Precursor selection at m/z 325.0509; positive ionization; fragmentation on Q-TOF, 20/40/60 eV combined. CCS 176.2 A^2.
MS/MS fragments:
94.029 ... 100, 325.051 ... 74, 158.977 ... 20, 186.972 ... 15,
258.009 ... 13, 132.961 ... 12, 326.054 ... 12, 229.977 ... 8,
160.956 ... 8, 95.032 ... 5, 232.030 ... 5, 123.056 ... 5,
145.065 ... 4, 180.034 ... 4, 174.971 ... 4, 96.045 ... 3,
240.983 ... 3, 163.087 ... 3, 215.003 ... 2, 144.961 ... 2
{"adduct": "[M+H]+", "formula": "C15H14Cl2N2O2", "groups": "amide; benzene ring; pyrrolidine; aryl chloride", "smiles": "c1c[nH]cc1C(=O)N1CCC(Oc2ccc(Cl)c(Cl)c2)C1"}
